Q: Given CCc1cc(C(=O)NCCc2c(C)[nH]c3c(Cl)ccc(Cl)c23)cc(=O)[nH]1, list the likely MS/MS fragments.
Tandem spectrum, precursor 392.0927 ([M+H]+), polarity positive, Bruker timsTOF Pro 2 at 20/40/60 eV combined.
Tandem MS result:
Peak m/z: 392.0931 226.0189 210.9954 191.0500 190.0422 167.0820 123.0683
Int.: 61.1 100.0 6.4 54.3 17.7 7.1 11.3
assignment: [C19H20Cl2N3O2+] [C11H10Cl2N+] - - [C11H9ClN+] [C8H11N2O2+] -
Collision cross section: 183.3
